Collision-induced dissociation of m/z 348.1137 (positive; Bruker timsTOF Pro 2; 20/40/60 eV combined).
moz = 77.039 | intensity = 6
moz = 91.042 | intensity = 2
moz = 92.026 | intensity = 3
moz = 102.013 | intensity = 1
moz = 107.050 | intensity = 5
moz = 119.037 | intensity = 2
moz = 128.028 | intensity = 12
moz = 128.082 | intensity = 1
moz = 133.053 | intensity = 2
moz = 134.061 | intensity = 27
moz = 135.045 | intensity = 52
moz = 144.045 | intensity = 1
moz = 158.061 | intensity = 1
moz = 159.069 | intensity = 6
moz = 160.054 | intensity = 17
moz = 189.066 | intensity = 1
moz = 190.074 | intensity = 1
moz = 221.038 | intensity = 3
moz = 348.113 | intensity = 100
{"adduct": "[M+H]+", "neutral_mass": "347.1052", "formula": "C15H17N5O3S", "fragments": "160.054 C5H10N3OS+; 128.028 C4H6N3S+; 107.050 C7H7O+; 77.039 C6H5+", "diagnostic_ions": "77.039 = phenyl", "smiles": "COCCn1cnnc1SCc1noc(-c2ccc(OC)cc2)n1"}
